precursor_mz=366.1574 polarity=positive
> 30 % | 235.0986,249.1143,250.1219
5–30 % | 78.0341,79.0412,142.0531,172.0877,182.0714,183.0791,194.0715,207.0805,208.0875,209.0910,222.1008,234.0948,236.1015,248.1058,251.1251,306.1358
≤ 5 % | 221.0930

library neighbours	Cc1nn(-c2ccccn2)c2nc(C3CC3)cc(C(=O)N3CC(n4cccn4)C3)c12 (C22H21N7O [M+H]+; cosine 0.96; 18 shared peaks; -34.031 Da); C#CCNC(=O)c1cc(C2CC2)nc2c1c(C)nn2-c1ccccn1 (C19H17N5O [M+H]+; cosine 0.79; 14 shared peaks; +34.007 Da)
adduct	[M+H]+
formula	C19H19N5O3
smiles	O(C)C(=O)CNC(=O)c1cc(C2CC2)nc2c1c(C)nn2-c1ccccn1
instrument	Bruker timsTOF Pro 2
collision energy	60 eV
ccs	190.1
